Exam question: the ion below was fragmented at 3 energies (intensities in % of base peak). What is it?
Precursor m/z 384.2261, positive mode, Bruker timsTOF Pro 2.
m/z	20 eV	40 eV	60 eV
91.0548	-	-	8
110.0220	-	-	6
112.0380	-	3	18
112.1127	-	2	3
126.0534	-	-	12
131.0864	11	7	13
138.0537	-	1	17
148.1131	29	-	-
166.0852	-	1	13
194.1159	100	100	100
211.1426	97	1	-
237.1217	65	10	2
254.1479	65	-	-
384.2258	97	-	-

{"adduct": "[M+H]+", "fragments": "254.1479 C10H19F3N3O+; 237.1217 C10H16F3N2O+; 211.1426 C9H18F3N2+; 194.1159 C9H15F3N+; 166.0852 C7H11F3N+; 138.0537 C5H7F3N+; 126.0534 C4H7F3N+; 112.0380 C3H5F3N+", "formula": "C20H28F3N3O", "smiles": "CC1(NC(=O)NCCC2CCN(CC(F)(F)F)CC2)Cc2ccccc2C1"}
